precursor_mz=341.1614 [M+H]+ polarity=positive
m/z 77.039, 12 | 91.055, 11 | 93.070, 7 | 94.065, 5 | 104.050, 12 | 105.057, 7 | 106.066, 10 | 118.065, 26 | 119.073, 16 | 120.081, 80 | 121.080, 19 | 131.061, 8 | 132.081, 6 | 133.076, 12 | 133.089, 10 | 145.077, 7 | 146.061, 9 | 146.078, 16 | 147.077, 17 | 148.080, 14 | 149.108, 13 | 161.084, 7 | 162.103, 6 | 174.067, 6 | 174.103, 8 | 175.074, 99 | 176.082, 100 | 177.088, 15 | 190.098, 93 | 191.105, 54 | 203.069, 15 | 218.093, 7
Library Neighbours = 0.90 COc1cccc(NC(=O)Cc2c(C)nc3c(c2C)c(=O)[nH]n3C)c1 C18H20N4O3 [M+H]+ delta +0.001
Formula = C18H20N4O3
Fragments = 190.098 C10H12N3O+, 176.082 C9H10N3O+, 120.081 C8H10N+, 119.073 C8H9N+, 118.065 C8H8N+
Diagnostic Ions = 77.039 = phenyl
Smiles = c12c(C)c(CC(=O)Nc3ccc(OC)cc3)c(C)nc1n(C)[nH]c2=O
Instrument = Bruker timsTOF Pro 2
Collision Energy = 60 eV
Ccs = 186.8
